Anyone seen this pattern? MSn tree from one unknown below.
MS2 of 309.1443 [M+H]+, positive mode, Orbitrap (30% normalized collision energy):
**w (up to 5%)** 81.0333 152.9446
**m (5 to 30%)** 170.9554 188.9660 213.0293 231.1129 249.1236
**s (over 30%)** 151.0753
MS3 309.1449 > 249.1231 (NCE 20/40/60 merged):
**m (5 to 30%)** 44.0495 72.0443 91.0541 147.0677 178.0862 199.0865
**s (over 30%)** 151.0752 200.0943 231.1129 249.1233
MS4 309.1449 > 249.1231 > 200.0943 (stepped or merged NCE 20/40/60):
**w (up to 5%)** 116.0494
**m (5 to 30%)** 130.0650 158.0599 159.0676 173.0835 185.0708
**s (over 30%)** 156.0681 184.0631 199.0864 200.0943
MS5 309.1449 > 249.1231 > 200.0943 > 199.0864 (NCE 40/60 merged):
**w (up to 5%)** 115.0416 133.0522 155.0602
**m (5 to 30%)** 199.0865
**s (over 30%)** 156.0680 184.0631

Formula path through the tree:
C15H21N2O5+ -(C2H4O2)-> C13H17N2O3+ -(CH5O2)-> C12H12N2O+ -(H)-> C12H11N2O+
{"formula": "C15H20N2O5", "smiles": "O=C(O)CC1C(=O)NCCN1Cc1cc(OC)cc(OC)c1"}
